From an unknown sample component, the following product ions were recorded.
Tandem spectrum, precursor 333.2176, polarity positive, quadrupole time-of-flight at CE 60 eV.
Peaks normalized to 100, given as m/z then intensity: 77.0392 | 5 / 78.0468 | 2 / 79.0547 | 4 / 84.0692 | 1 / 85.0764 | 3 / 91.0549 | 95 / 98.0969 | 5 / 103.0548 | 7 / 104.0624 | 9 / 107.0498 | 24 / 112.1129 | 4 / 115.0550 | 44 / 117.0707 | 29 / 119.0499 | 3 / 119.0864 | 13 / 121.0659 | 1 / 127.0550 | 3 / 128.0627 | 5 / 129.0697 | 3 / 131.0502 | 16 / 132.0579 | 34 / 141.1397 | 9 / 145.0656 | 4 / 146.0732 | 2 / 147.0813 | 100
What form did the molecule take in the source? [M+H]+. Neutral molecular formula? C19H28N2O3. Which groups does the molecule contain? amide; alcohol; methoxy; tertiary amine; benzene ring; piperazine. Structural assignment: COc1ccc2c(c1)C(C(=O)N1CCN(CC(C)(C)O)CC1)CC2.
